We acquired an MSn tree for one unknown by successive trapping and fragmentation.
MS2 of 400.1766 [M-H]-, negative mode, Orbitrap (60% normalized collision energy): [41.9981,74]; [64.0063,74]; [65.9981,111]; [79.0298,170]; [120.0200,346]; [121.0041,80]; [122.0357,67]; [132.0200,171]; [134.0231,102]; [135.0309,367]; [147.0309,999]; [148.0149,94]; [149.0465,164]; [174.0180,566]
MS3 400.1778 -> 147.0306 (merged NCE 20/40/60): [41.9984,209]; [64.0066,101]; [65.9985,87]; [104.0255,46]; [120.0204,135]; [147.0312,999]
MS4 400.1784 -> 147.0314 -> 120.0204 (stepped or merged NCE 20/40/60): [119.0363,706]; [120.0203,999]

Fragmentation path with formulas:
C23H22N5O2- -(C17H19NO)-> C6H3N4O- -(CHN)-> C5H2N3O-
Formula: C23H23N5O2
Smiles: O=C(Cn1ncc2c(=O)[nH]cnc21)NC(CCCc1ccccc1)c1ccccc1
